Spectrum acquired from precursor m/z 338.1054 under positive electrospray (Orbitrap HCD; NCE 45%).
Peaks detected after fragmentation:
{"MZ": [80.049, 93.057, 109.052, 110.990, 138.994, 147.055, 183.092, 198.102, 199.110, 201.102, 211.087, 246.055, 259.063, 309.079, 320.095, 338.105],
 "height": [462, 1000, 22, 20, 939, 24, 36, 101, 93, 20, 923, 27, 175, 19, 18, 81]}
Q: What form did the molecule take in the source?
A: [M+H]+
Q: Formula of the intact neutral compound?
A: C19H16ClN3O
Q: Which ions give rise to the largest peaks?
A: 259.063 C14H12ClN2O+; 211.087 C13H11N2O+; 199.110 C12H13N3+; 198.102 C12H12N3+; 183.092 C12H11N2+; 138.994 C7H4ClO+; 93.057 C6H7N+; 80.049 C5H6N+
Q: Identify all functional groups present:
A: amide, aniline nitrogen, benzene ring, pyridine, aryl chloride
Q: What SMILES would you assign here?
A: O=C(Nc1cccc(NCc2ccncc2)c1)c1ccccc1Cl
Q: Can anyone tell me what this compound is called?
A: 2-chloro-N-{3-[(4-pyridinylmethyl)amino]phenyl}benzamide
